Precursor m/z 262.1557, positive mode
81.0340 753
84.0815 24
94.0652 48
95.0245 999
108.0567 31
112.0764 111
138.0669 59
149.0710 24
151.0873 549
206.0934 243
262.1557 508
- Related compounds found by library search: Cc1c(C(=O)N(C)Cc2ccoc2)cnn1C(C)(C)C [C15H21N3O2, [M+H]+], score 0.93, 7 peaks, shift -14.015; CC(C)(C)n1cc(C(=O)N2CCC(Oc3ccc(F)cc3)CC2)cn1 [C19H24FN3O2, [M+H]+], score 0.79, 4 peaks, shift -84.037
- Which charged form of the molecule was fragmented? [M+H]+
- MolecularFormula: C14H19N3O2
- State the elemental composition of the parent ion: C14H20N3O2+
- Elucidated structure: CN(Cc1ccoc1)C(=O)c1cnn(C(C)(C)C)c1
- Instrument: Bruker timsTOF Pro 2
- CE: 20/40/60 eV combined
- Collision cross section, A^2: 163.3
